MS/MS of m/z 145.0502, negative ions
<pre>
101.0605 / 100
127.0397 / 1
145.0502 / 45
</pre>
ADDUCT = [M-H]-
FORMULA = C6H10O4
CLASS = Fatty Acyls / Fatty acids and conjugates
GROUPS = carboxylic acid
SMILES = CC(C)(CC(=O)O)C(=O)O
NAME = 2,2-DIMETHYLSUCCINIC ACID
INSTRUMENT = Orbitrap ID-X, MSn scans merged into one pseudo-MS2
COLLISION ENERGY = stepped or merged NCE 20/30/40/60
